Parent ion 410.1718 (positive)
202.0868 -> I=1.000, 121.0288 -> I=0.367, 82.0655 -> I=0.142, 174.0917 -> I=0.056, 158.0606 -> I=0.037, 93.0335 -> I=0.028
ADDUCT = [M+H]+
NEUTRAL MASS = 409.1638
CANDIDATE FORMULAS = C23H27N3S2 (-0.3 ppm), C22H23N3O5 (+1.8 ppm), C16H28ClN3O7 (+7.2 ppm), C18H19N9O3 (+8.4 ppm); 135 CHNOPSFCl formulas within 10 ppm
FORMULA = C22H23N3O5
PRECURSOR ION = C22H24N3O5+
SMILES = COC(=O)CNC(=O)c1ccc(NC(=O)c2ccc(N3CCCCC3=O)cc2)cc1
INSTRUMENT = Bruker timsTOF Pro 2
COLLISION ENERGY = 60 eV
CCS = 197.3
